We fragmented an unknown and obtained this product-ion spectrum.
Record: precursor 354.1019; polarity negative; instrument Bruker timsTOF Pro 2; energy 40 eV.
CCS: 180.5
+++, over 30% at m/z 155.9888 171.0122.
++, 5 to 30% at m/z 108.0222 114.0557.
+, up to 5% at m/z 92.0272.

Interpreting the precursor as [M-H]- gives M = 354.1019 + 1.0073, i.e. 355.1092 Da.
My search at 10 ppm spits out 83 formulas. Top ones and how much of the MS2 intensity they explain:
C16H21NO6S +0.6 ppm, 100%
C18H18N3O3P +1.7 ppm, 100%
C17H17N5O2S -3.2 ppm, 100%
C11H16F3N5O5 -3.3 ppm, 100%
Equally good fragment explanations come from C16H21NO6S and C18H18N3O3P. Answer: C16H21NO6S, with +0.6 ppm error and RDBE 7.
Which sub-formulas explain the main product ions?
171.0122 C7H7O3S-, loss of C9H13NO3
155.9888 C6H4O3S-, loss of C10H16NO3
114.0557 C5H8NO2-, loss of C11H12O4S
108.0222 C6H4O2-, loss of C10H16NO4S
92.0272 C6H4O-, loss of C10H16NO5S
Spectrum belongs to 1-[4-(4-methanesulfonylphenoxy)butanoyl]pyrrolidine-2-carboxylic acid (C16H21NO6S); structure given as CS(=O)(=O)c1ccc(OCCCC(=O)N2CCCC2C(=O)O)cc1.
